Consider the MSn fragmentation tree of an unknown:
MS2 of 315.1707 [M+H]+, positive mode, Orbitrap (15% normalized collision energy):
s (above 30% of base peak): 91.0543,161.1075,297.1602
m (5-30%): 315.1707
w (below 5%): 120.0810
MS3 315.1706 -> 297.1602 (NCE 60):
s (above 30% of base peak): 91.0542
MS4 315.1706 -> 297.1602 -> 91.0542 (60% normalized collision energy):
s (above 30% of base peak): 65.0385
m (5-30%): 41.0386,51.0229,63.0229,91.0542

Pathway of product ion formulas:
C18H23N2O3+ -(H2O)-> C18H21N2O2+ -(C11H14N2O2)-> C7H7+
formula	C18H22N2O3
smiles	N#CCCN(Cc1ccccc1)C(=O)C1CCCCC1C(=O)O
